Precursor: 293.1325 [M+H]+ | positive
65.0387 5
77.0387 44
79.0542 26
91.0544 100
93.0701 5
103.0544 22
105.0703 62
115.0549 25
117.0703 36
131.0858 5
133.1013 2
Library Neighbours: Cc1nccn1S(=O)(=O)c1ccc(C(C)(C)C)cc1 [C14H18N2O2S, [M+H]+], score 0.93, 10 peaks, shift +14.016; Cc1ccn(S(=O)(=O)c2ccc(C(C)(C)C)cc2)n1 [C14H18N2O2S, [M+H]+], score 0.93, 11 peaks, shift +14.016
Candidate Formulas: C15H20N2O2S (+2.3 ppm), C11H20N2O7 (-6.3 ppm), C8H20F3N4O2P (-8.1 ppm); 29 CHNOPSFCl formulas within 10 ppm
Formula: C15H20N2O2S
Fragments: 117.0703 C9H9+, 79.0542 C6H7+, 77.0387 C6H5+
Smiles: Cc1cc(C)n(S(=O)(=O)c2ccc(C(C)(C)C)cc2)n1
Instrument: Bruker timsTOF Pro 2
Collision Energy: 60 eV
Ccs: 168.7
